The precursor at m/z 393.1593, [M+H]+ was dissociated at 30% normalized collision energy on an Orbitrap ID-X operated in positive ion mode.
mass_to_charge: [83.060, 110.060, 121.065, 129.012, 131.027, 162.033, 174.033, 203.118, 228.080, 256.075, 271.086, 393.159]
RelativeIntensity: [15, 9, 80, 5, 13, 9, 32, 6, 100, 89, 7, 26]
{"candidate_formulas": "C18H24N4O4S (+0.5 ppm), C15H22F2N4O6 (+3.3 ppm), C20H26Cl2N4 (-3.6 ppm); 69 CHNOPSFCl formulas within 5 ppm", "formula": "C18H24N4O4S", "fragments": "256.075 C10H14N3O3S+, 228.080 C9H14N3O2S+, 121.065 C8H9O+", "name": "N-[(3-METHOXYPHENYL)METHYL]-1-[(1-METHYL-1H-IMIDAZOL-4-YL)SULFONYL]PIPERIDINE-4-CARBOXAMIDE", "smiles": "COc1cccc(CNC(=O)C2CCN(S(=O)(=O)c3cn(C)cn3)CC2)c1"}
